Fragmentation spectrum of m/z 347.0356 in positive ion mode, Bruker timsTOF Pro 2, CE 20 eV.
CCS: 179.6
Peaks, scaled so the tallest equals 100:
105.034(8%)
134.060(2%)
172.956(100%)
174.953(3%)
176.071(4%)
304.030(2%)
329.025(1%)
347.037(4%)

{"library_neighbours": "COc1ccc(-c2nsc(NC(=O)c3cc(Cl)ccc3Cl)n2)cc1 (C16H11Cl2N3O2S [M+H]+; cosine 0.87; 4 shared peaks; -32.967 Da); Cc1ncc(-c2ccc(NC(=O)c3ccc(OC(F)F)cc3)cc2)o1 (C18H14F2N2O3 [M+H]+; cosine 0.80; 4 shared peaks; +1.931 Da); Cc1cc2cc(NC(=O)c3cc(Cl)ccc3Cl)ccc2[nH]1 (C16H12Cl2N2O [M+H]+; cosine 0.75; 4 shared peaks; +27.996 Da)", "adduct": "[M+H]+", "candidate_formulas": "C12H8F6O5 (+2.1 ppm), C17H12Cl2N2O2 (+2.1 ppm), C13H10ClF3N4S (+4.8 ppm); 145 CHNOPSFCl formulas within 10 ppm", "formula": "C17H12Cl2N2O2", "smiles": "Cc1noc(-c2ccccc2)c1NC(=O)c1ccc(Cl)cc1Cl"}
